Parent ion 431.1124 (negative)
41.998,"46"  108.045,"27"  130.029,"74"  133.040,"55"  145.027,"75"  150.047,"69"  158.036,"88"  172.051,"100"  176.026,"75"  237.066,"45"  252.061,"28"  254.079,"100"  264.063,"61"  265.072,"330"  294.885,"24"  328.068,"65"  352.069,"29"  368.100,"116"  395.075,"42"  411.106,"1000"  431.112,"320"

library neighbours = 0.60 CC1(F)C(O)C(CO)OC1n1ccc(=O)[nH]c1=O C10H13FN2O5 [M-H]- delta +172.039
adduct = [M-H]-
neutral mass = 432.1209
candidate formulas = C12H25ClN6O7S (+0.6 ppm), C18H22F6O3S (+0.7 ppm), C13H20F4N6O4S (-1.4 ppm), C21H16F4N4O2 (-2.9 ppm), C13H20N8O7S (+4.9 ppm); 129 CHNOPSFCl formulas within 5 ppm
formula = C21H16F4N4O2
fragments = 411.106 C21H14F3N4O2-; 368.100 C20H13F3N3O-; 158.036 C8H4N3O-; 150.047 C7H5FN3-; 145.027 C7H4F3-
neutral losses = FH (hydrogen fluoride) to 411.106
class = Trifluoromethylbenzenes
groups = amide; lactam; benzene ring; pyrazole; trifluoromethyl; aryl fluoride
smiles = c1(C2CC(=O)NC(C)=C2C(=O)Nc2cc3cn[nH]c3cc2F)ccc(C(F)(F)F)cc1
instrument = Orbitrap ID-X
collision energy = merged NCE 20/30/60
